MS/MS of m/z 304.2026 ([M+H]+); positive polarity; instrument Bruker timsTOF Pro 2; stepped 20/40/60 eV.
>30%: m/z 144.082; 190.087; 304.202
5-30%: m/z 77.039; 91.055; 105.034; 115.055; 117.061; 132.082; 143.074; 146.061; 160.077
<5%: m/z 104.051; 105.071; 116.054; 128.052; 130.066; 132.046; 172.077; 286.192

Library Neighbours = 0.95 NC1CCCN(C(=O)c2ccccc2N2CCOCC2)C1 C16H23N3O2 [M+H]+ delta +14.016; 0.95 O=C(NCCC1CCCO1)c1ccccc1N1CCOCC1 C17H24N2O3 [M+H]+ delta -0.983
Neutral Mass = 303.1947
Formula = C17H25N3O2
Fragments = 190.087 C11H12NO2+, 160.077 C10H10NO+, 144.082 C10H10N+
Diagnostic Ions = 105.034 = benzoyl; 77.039 = phenyl
Smiles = CNC1CCCN(C(=O)c2ccccc2N2CCOCC2)C1
